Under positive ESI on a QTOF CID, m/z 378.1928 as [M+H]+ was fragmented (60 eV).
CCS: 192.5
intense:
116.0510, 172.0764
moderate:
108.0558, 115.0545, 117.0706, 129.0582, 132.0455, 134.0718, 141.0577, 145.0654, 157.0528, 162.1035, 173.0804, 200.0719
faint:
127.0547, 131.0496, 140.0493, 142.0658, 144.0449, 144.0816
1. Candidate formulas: C21H23N5O2 (+0.9 ppm), C16H26F3N5S (-1.5 ppm), C16H24ClN9 (+3.2 ppm), C18H27N5O2S (-8.0 ppm); 60 CHNOPSFCl formulas within 10 ppm
2. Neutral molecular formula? C21H23N5O2
3. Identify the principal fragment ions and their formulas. 200.0719 C12H10NO2+, 172.0764 C11H10NO+, 157.0528 C8H5N4+, 134.0718 C7H8N3+, 129.0582 C9H7N+
4. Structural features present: amide, methoxy, benzene ring, pyridine, piperidine, pyrimidine
5. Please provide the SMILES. COc1ccc2cc(C(=O)NC3CCCN(c4ncccn4)C3)c(C)nc2c1
